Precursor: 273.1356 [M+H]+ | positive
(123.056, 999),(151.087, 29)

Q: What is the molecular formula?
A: C14H16N4O2
Q: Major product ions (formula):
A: 123.056 C6H7N2O+
Q: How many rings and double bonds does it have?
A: 9
Q: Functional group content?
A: amide; pyridine; pyrazole
Q: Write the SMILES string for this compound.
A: Cc1ccc2c(n1)OCCN2C(=O)c1cnn(C)c1C
Q: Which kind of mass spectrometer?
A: Bruker timsTOF Pro 2
Q: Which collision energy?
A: 40 eV
Q: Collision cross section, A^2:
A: 163.0
